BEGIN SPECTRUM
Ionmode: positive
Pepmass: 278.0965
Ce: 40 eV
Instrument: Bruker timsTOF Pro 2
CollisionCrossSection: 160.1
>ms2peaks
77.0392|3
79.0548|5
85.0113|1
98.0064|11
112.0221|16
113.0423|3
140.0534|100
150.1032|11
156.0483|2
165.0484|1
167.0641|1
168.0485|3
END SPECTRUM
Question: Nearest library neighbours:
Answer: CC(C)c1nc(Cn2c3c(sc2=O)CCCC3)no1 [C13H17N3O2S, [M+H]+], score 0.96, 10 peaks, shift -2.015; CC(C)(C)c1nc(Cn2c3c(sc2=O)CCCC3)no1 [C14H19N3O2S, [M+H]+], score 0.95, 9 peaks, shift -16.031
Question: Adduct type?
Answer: [M+H]+
Question: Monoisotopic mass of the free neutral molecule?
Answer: 277.0885
Question: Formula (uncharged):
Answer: C13H15N3O2S
Question: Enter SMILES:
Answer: o1nc(Cn2c3c(sc2=O)CCCC3)nc1C1CC1
